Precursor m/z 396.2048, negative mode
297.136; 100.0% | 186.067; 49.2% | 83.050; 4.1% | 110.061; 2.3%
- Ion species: [M-H]-
- Neutral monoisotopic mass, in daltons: 397.2114
- Formula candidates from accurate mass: C21H27N5O3 (+1.7 ppm), C12H32N9O2PS (-4.2 ppm), C20H31NO7 (+5.1 ppm), C13H28FN7O6 (+9.0 ppm), C15H32FN5O4S (-9.6 ppm); 55 CHNOPSFCl formulas within 10 ppm
- Proposed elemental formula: C21H27N5O3
- Total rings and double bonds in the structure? 11
- Name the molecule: N1-(2-methylpropyl)-N3-[4-(pyrimidin-2-yloxy)phenyl]piperidine-1,3-dicarboxamide
- In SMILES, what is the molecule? CC(C)CNC(=O)N1CCCC(C(=O)Nc2ccc(Oc3ncccn3)cc2)C1
- Instrument: Bruker timsTOF Pro 2
- Which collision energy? 40 eV
- CCS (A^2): 201.5
